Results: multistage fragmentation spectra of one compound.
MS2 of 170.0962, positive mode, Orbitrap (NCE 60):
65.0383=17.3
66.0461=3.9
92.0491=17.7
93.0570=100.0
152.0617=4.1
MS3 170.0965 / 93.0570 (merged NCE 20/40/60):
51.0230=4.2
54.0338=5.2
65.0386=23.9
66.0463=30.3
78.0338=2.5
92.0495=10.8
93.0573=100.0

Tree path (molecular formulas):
C12H12N+, minus C6H5 gives C6H7N+
ADDUCT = [M+H]+
FORMULA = C12H11N
CLASS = Benzenoids / Benzene and substituted derivatives
SMILES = c1ccc(Nc2ccccc2)cc1
NAME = Diphenylamine
